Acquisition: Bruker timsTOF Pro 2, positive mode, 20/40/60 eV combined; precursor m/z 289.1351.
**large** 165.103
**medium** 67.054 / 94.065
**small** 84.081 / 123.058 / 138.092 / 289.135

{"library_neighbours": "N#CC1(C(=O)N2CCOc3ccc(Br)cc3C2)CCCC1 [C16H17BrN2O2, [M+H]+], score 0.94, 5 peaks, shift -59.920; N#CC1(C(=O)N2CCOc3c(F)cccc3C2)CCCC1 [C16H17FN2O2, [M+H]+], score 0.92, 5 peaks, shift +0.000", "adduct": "[M+H]+", "candidate_formulas": "C17H21O2P (-0.3 ppm), C16H17FN2O2 (+1.4 ppm), C11H20F4N2S (-1.8 ppm), C15H22ClFO2 (-4.9 ppm), C12H23ClF2O3 (-8.9 ppm); 27 CHNOPSFCl formulas within 10 ppm", "formula": "C16H17FN2O2", "fragments": "138.092 C8H12NO+, 94.065 C6H8N+, 67.054 C5H7+", "smiles": "N#CC1(C(=O)N2CCOc3cccc(F)c3C2)CCCC1"}
